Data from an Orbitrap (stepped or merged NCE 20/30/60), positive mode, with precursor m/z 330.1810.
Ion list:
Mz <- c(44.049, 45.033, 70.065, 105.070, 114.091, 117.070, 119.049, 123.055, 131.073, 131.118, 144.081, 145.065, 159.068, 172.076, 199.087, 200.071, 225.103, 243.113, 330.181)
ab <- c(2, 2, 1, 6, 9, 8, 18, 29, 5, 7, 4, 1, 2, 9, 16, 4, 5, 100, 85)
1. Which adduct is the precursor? [M+H]+
2. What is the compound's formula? C18H23N3O3
3. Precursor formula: C18H24N3O3+
4. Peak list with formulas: 243.113 C14H15N2O2+; 225.103 C14H13N2O+; 199.087 C12H11N2O+; 172.076 C11H10NO+; 131.118 C6H15N2O+; 131.073 C9H9N+; 123.055 C6H7N2O+; 114.091 C6H12NO+
5. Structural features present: amide, tertiary amine, benzene ring, morpholine
6. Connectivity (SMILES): Cc1ccc(-c2cc(CC(=O)NCCN3CCOCC3)no2)cc1
